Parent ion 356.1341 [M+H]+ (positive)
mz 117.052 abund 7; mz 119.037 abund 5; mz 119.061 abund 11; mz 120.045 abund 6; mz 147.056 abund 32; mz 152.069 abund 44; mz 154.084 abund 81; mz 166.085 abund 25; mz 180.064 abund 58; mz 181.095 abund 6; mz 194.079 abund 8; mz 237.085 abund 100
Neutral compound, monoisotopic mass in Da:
355.1256
Provide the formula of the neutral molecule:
C15H16F3N5O2
Key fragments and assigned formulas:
180.064 C7H9F3NO+, 154.084 C6H11F3N+, 152.069 C6H9F3N+
Notes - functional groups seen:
amide; benzene ring; piperidine; trifluoromethyl
Write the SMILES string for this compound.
O=C(Cn1nnn(-c2ccccc2)c1=O)N1CCCC(C(F)(F)F)C1
Compound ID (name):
1-{2-oxo-2-[3-(trifluoromethyl)piperidin-1-yl]ethyl}-4-phenyl-4,5-dihydro-1H-1,2,3,4-tetrazol-5-one
Instrument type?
Bruker timsTOF Pro 2
Collision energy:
40 eV
